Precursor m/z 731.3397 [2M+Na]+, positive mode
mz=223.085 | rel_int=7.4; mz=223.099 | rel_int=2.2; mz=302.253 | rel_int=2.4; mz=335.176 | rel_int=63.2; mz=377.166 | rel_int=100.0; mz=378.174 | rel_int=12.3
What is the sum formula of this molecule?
C18H24F2N2O3
MS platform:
Bruker timsTOF Pro 2
CE:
60 eV
CCS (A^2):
284.9
